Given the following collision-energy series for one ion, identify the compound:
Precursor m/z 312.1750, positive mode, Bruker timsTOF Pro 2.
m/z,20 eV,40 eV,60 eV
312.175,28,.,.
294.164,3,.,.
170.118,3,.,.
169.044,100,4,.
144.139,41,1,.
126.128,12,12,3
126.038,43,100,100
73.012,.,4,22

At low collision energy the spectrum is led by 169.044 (C7H9N2OS+); at high energy, 126.038 (C6H8NS+) takes over.
ADDUCT	[M+H]+
FORMULA	C15H25N3O2S
SMILES	CC1(C)CN(C(=O)NC(C)c2ncc(C)s2)CC(C)(C)O1
